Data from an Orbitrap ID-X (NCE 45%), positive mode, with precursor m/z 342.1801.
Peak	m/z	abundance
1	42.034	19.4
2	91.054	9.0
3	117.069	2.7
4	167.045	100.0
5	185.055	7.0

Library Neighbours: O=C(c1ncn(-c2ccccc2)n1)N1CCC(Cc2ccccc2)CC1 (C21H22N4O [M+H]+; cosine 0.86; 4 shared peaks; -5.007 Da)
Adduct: [M+H]+
Formula: C19H23N3O3
Fragments: 167.045 C7H7N2O3+, 91.054 C7H7+, 42.034 C2H4N+
Diagnostic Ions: 91.054 = benzyl/tropylium
Smiles: c1nc(OC)c(C(=O)N2CCC(Cc3ccccc3)CC2)c(OC)n1
